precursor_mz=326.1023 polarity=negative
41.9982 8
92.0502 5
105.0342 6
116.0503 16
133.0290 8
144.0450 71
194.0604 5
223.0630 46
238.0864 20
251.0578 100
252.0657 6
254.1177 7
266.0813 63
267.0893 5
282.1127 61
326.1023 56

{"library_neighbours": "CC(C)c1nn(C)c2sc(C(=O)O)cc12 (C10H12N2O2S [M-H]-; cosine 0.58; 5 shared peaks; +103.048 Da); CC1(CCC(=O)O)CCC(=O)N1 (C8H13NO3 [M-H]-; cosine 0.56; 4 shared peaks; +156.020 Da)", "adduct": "[M-H]-", "neutral_mass": "327.1107", "candidate_formulas": "C12H18N5O4P (-0.2 ppm), C13H17F4NO4 (+0.6 ppm), C10H18F5NO5 (-2.9 ppm), C18H17NO5 (-3.4 ppm); 29 CHNOPSFCl formulas within 5 ppm", "formula": "C18H17NO5", "rdbe": "11", "class": "Cinnamic acid amides", "groups": "carboxylic acid; amide; methoxy; benzene ring", "smiles": "c1(OC)cc(C=CC(=O)Nc2ccccc2C(=O)O)ccc1OC", "name": "tranilast", "instrument": "Orbitrap ID-X, MSn scans merged into one pseudo-MS2", "collision_energy": "stepped or merged NCE 20/30/40/60"}
